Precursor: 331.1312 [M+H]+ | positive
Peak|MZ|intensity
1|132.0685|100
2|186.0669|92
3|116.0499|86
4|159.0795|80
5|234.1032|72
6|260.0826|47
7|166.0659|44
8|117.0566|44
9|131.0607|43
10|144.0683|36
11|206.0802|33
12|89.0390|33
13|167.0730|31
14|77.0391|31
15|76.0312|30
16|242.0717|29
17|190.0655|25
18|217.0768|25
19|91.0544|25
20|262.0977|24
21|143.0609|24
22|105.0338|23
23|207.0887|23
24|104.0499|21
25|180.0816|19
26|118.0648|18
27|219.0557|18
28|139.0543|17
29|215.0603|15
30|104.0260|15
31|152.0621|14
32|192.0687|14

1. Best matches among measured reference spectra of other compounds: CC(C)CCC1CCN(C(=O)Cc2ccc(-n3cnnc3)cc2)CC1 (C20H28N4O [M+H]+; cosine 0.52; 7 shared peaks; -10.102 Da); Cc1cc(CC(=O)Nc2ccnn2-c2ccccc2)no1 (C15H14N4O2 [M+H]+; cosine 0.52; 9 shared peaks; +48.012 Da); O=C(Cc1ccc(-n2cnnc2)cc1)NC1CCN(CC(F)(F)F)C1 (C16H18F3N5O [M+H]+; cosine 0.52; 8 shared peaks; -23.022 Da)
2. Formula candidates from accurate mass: C10H16ClFN10 (+2.2 ppm), C18H14N6O (+3.1 ppm), C10H21F2N4O4P (-8.9 ppm); 61 CHNOPSFCl formulas within 10 ppm
3. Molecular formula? C18H14N6O
4. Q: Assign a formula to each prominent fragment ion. 260.0826 C16H10N3O+; 234.1032 C15H12N3+; 186.0669 C10H8N3O+; 166.0659 C12H8N+; 144.0683 C9H8N2+
5. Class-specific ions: 77.0391 = phenyl
6. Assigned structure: O=C(Nc1cccc(-n2ccnc2)c1)c1cccc(-n2ccnn2)c1
7. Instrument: Bruker timsTOF Pro 2
8. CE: 60 eV
9. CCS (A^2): 178.8
